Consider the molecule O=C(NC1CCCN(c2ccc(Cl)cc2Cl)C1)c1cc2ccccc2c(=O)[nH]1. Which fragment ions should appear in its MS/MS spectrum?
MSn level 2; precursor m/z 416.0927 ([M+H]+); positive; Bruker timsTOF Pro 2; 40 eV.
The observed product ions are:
144.0450 <7>(C9H6NO+) 171.9727 <5>(C7H4Cl2N+) 172.0401 <5> 173.9879 <6>(C7H6Cl2N+) 193.0664 <3> 200.0035 <7>(C9H8Cl2N+) 228.0348 <100>(C11H12Cl2N+) 255.1139 <9>
CCS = 199.2
